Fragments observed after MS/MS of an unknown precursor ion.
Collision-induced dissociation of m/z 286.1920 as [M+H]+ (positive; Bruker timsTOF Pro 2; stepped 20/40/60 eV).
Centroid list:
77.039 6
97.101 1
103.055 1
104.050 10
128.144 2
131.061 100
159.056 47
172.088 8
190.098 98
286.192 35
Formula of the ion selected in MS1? C17H24N3O+. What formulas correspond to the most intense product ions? 190.098 C10H12N3O+, 159.056 C9H7N2O+, 131.061 C8H7N2+. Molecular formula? C17H23N3O. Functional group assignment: amide; benzene ring; pyrazole. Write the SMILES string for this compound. CN(C(=O)Cc1n[nH]c2ccccc12)C1CCCCCC1.
